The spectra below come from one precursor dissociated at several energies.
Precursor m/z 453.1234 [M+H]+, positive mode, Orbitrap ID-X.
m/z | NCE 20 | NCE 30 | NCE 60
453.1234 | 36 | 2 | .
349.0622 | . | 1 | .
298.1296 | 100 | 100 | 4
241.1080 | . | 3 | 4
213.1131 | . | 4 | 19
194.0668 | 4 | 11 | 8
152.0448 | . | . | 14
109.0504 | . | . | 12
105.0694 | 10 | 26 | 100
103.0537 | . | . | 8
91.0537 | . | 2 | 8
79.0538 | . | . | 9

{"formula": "C22H18ClFN6O2", "smiles": "Cn1c(=O)c2c(n(C)c1=O)n1c(-c3c(F)cccc3Cl)nnc1n2CCc1ccccc1"}
